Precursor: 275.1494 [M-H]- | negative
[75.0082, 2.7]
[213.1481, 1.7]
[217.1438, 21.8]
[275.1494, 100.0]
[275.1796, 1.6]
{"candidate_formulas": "C13H24O6 (-2.2 ppm), C14H25FO2S (+2.7 ppm), C9H21ClN8 (-4.0 ppm); 6 CHNOPSFCl formulas within 5 ppm", "formula": "C13H24O6", "fragments": "217.1438 C11H21O4-", "smiles": "O=C(O)COCCCCCCCCCOCC(=O)O", "instrument": "Orbitrap ID-X", "collision_energy": "NCE 20"}
